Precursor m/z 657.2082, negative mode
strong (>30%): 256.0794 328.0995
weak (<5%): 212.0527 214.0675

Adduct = [2M-H]-
Neutral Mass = 329.1075
Formula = C15H17F2NO5
Fragments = 256.0794 C12H12F2NO3-
Groups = carboxylic acid; amide; benzene ring; aryl fluoride
Smiles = C1COC(C(=O)N(CCC(=O)O)Cc2ccc(F)c(F)c2)CO1
Instrument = Bruker timsTOF Pro 2
Collision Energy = 40 eV
Ccs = 249.6
